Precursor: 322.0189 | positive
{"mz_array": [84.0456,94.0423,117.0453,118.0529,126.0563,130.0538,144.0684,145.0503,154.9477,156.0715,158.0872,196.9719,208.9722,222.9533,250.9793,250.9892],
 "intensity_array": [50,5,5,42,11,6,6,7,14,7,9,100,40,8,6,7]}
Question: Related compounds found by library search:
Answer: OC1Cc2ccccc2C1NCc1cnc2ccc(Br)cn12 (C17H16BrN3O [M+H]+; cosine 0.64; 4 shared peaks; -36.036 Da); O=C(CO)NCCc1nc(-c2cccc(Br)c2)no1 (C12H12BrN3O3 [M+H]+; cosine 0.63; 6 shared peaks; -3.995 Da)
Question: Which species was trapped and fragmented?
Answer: [M+H]+
Question: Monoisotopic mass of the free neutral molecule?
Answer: 321.0113
Question: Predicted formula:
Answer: C13H12BrN3O2
Question: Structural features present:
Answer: amide, benzene ring, aryl bromide
Question: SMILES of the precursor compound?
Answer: CC(=O)N1CC(c2nc(-c3ccccc3Br)no2)C1
Question: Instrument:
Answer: Bruker timsTOF Pro 2
Question: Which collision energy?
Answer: 40 eV
Question: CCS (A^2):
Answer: 168.1
